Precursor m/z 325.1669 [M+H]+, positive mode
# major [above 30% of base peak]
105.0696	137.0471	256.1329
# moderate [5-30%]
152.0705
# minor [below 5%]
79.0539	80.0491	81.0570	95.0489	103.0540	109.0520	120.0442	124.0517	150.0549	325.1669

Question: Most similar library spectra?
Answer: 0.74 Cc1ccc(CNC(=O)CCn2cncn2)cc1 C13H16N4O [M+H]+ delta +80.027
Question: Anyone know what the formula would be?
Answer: C18H20N4O2
Question: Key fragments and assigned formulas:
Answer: 256.1329 C16H18NO2+, 152.0705 C8H10NO2+, 120.0442 C7H6NO+, 105.0696 C8H9+, 103.0540 C8H7+, 79.0539 C6H7+
Question: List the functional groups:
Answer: methoxy; benzene ring
Question: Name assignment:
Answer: N-[3-methoxy-4-(2-phenylethoxy)benzyl]-4H-1,2,4-triazol-4-amine
Question: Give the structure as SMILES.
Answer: COc1cc(CNn2cnnc2)ccc1OCCc1ccccc1
Question: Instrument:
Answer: Orbitrap ID-X
Question: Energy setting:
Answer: merged NCE 15/20/60
